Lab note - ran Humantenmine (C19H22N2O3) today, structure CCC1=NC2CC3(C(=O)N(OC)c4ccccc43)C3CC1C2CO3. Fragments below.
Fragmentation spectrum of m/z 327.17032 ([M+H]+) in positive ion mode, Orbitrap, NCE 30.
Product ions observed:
71.07278	122	C4H9N+
73.05203	70	C3H7NO+
85.08841	45	C5H11N+
95.07283	30	C6H9N+
96.08061	29	C6H10N+
108.08061	99	C7H10N+
109.08843	66	C7H11N+
143.07303	38	C10H9N+
224.10761	33	C15H14NO+
225.10292	74
239.11847	26	C15H15N2O+
265.13428	169	C17H17N2O+
268.15765	64	C17H20N2O+
296.15308	999	C18H20N2O2+
297.16016	23	C18H21N2O2+
327.17157	68	C19H23N2O3+
